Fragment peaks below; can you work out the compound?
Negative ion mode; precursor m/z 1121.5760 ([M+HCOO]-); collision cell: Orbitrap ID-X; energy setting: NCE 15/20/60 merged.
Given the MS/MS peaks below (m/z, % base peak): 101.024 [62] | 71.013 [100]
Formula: C53H88O22
Groups: alcohol, glycoside
Smiles: CC1(C)CCC2(COC3OC(CO)C(O)C(O)C3O)C(O)CC3(C)C(=CCC4C5(C)CCC(OC6OC(COC7OC(COC8OCC(O)C(O)C8O)C(O)C(O)C7O)C(O)C(O)C6O)C(C)(C)C5CCC43C)C2C1
Reported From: Gymnema sylvestre
